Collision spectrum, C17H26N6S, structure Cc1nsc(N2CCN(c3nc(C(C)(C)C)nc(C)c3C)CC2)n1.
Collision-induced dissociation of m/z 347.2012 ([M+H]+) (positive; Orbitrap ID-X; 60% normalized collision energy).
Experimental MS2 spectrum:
206.1653 100
274.2030 43
127.0324 42
168.0590 41
191.1418 36
347.2011 18
176.1183 16
142.0433 13
190.1339 12
100.0214 12
82.0650 8
163.1103 8
